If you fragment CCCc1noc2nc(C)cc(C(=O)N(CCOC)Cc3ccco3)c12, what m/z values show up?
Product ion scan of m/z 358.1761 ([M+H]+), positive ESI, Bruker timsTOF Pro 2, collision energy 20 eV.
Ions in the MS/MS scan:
strong (>30%): 81.0334 [C5H5O+]
medium (5-30%): 203.0818 [C11H11N2O2+] 276.1347 [C14H18N3O3+] 358.1771 [C19H24N3O4+]
